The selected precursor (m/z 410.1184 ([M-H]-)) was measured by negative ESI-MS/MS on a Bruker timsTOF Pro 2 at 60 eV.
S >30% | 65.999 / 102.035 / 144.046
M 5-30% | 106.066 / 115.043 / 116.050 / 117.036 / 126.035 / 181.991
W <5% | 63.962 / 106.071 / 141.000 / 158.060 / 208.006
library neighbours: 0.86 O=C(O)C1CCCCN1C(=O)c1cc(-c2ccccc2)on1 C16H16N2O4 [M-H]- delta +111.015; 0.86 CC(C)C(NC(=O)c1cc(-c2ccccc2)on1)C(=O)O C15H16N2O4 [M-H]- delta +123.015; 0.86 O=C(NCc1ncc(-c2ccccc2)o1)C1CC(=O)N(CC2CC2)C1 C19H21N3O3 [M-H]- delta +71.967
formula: C21H21N3O4S
fragments: 144.046 C9H6NO-; 126.035 C9H4N-; 115.043 C8H5N-; 102.035 C7H4N-; 65.999 C3NO-
groups: lactam; sulfonamide; benzene ring
smiles: C1(NS(=O)(=O)c2ccccc2-c2ccno2)CCCN(c2ccc(C)cc2)C1=O
